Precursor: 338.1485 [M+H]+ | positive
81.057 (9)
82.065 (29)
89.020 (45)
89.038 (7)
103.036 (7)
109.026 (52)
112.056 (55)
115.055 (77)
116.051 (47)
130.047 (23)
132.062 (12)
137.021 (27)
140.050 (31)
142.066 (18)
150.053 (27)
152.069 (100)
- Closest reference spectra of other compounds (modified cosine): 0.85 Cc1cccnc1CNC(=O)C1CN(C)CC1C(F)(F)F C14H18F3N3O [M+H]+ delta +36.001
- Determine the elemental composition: C17H18F3N3O
- Parent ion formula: C17H19F3N3O+
- Annotation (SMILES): CN1CC(C(=O)NC2(c3cccc(C#N)c3)CC2)C(C(F)(F)F)C1
- MS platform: Bruker timsTOF Pro 2
- Which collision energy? 60 eV
- Collision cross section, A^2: 179.5
